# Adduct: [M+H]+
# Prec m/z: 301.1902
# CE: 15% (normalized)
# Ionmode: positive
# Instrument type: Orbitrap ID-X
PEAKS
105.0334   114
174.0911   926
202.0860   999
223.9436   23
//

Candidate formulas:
C13H24F4N2O (+1.5 ppm), C11H21FN8O (+2.3 ppm), C18H24N2O2 (-2.8 ppm), C9H26FN6O2P (-3.2 ppm); 8 CHNOPSFCl formulas within 5 ppm
Determine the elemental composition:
C18H24N2O2
Do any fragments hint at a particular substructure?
105.0334 = benzoyl
Identify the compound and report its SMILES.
CC1CCN(C(=O)C2CCCN2C(=O)c2ccccc2)CC1
